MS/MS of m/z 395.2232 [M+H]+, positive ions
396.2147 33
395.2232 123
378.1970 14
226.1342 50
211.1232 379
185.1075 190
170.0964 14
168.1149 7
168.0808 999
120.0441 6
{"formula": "C26H26N4", "precursor_ion": "C26H27N4+", "fragments": "226.1342 C14H16N3+, 211.1232 C14H15N2+, 185.1075 C12H13N2+, 168.0808 C12H10N+", "class": "Organoheterocyclic compounds > Pyridines and derivatives > Phenylpyridines", "smiles": "c1ccc(-c2ccc(CNCCNCc3ccc(-c4ccccn4)cc3)cc2)nc1", "instrument": "Orbitrap ID-X", "collision_energy": "20% (normalized)"}
